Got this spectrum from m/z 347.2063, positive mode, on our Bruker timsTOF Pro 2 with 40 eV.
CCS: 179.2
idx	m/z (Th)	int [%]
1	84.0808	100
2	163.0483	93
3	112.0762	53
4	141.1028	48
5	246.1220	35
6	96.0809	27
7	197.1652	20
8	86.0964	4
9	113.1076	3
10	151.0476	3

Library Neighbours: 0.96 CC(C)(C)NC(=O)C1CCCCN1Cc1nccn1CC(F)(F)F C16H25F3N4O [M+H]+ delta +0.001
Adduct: [M+NH4]+
Candidate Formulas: C14H19N9O (+3.7 ppm), C16H25F2N3S (-3.8 ppm), C18H23N3O3 (-4.5 ppm), C19H21F2N3 (+6.4 ppm); 33 CHNOPSFCl formulas within 10 ppm
Formula: C18H23N3O3
Fragments: 246.1220 C13H16N3O2+; 141.1028 C7H13N2O+; 112.0762 C6H10NO+; 96.0809 C6H10N+; 84.0808 C5H10N+
Smiles: O=C(CN1CCOCC1)N1c2ccccc2NC(=O)C12CCCC2
Name: 1'-[2-(morpholin-4-yl)acetyl]-3',4'-dihydro-1'H-spiro[cyclopentane-1,2'-quinoxalin]-3'-one
